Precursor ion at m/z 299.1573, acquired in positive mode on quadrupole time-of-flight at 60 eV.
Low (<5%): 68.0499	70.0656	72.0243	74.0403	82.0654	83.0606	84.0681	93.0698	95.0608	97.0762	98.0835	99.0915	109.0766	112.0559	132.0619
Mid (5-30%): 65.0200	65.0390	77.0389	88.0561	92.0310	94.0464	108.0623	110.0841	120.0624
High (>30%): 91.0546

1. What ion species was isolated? [M+H]+
2. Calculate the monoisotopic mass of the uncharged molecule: 298.1493
3. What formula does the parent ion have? C15H21F2N2O2+
4. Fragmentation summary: 108.0623 C4H8F2N+; 92.0310 C3H4F2N+; 91.0546 C7H7+
5. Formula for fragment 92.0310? C3H4F2N+
6. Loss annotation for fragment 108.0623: C11H13NO2
7. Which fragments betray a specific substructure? 77.0389 = phenyl
8. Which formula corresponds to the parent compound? C15H20F2N2O2
9. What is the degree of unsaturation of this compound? 6
10. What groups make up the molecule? amide, tertiary amine, benzene ring, piperazine
11. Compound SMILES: Cc1ccccc1OCC(=O)N1CCN(CC(F)F)CC1
